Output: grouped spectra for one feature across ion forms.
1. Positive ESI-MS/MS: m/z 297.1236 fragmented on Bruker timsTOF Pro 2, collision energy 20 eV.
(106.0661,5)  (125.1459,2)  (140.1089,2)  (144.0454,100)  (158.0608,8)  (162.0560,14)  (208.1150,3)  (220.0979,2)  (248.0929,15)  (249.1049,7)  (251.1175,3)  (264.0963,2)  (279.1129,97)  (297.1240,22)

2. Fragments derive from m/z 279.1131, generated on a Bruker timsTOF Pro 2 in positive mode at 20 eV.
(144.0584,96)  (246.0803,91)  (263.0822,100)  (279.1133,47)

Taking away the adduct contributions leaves 296.1163 from 297.1236 as [M+H]+, 296.1164 from 279.1131 as [M+H-H2O]+.
Which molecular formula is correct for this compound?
C17H16N2O3
Assign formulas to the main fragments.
from the [M+H]+ precursor, 279.1129 C17H15N2O2+, 249.1049 C16H13N2O+, 162.0560 C9H8NO2+, 144.0454 C9H6NO+, 106.0661 C7H8N+
Molecular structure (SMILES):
c1c(NC(=O)c2cccc3cc[nH]c23)ccc(OC)c1CO
Which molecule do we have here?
N-[3-(hydroxymethyl)-4-methoxyphenyl]-1H-indole-7-carboxamide
